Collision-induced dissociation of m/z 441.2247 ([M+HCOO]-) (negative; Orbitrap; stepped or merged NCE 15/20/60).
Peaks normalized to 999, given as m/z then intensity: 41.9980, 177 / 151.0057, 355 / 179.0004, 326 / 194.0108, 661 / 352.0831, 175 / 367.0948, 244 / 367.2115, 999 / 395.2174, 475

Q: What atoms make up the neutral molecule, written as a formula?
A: C21H28N6O2
Q: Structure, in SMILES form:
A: COc1ccc2[nH]cc(CCNC(=O)CC3(Cn4cnnn4)CCCCC3)c2c1
